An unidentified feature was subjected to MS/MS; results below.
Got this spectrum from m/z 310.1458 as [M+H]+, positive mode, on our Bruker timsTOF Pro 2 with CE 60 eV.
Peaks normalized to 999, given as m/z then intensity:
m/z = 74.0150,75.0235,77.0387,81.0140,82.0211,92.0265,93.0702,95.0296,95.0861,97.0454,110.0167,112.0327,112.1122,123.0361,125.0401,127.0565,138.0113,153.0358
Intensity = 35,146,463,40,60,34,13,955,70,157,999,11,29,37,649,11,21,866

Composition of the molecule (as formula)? C16H20FNO4. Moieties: carboxylic acid, amide, methoxy, benzene ring, aryl fluoride. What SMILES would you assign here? COc1cccc(C(=O)NC2(C(=O)O)CCC(C)CC2)c1F.
